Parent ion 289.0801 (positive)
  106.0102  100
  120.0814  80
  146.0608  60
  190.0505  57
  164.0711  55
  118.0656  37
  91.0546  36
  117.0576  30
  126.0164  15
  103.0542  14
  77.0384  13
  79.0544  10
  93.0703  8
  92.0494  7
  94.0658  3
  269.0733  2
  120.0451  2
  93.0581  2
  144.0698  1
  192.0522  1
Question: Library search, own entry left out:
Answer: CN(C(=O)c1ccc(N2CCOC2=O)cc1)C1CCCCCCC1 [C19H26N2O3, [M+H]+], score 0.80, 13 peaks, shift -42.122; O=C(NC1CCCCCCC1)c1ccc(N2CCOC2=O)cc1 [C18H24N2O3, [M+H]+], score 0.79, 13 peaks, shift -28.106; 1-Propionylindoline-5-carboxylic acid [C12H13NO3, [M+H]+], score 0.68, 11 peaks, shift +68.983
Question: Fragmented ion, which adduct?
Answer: [M+H]+
Question: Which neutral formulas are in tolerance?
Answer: C12H11F3N2O3 (+2.2 ppm), C16H14FO2P (+4.4 ppm), C9H18ClFN2O3S (+6.1 ppm), C9H12N4O7 (+7.7 ppm), C14H18ClFOS (-7.9 ppm); 46 CHNOPSFCl formulas within 10 ppm
Question: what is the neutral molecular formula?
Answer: C12H11F3N2O3
Question: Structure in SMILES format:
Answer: FC(F)(F)CNC(=O)c1ccc(N2CCOC2=O)cc1
Question: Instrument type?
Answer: Bruker timsTOF Pro 2
Question: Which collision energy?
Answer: 40 eV
Question: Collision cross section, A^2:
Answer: 162.4
